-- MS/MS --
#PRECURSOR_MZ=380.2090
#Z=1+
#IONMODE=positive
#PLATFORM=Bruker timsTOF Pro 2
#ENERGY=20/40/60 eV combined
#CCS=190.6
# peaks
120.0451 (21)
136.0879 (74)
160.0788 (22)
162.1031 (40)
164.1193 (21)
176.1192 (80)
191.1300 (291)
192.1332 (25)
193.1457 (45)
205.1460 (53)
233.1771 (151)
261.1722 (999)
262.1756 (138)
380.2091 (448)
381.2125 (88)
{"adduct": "[M+H]+", "formula": "C21H25N5O2", "smiles": "CC(C)(Oc1ccc(C#N)cc1)C(=O)N1CCCC(c2n[nH]c(C3CC3)n2)C1"}
